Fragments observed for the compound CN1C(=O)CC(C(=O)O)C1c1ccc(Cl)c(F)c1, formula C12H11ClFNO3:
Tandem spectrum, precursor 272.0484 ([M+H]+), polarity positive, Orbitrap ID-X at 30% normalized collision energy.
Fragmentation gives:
m/z (Th)	Relative %	Annotation
58.0287	100	C2H4NO+
169.0215	60	C9H7ClF+
172.0324	27	C8H8ClFN+
191.0740	34	C11H10FNO+
195.0008	47	C10H5ClFO+
226.0429	42	C11H10ClFNO+
228.0585	26	C11H12ClFNO+
254.0377	70	C12H10ClFNO2+
